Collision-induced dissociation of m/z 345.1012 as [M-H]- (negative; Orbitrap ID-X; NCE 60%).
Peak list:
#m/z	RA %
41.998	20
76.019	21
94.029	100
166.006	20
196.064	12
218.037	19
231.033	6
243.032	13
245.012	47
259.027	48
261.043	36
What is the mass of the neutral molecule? 346.1084. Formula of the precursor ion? C18H18ClN2O3-. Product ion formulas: 261.043 C13H10ClN2O2-; 259.027 C13H8ClN2O2-; 245.012 C12H6ClN2O2-; 94.029 C5H4NO-; 76.019 C5H2N-. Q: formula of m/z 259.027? C13H8ClN2O2-. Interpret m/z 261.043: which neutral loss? C5H8O. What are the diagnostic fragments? 41.998 = cyanate. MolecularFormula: C18H19ClN2O3. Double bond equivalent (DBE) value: 10. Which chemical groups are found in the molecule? amide; benzene ring; pyridine; aryl chloride. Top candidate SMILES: Cc1ccc(Cl)cc1NC(=O)c1ccc(OC2CCOCC2)nc1.
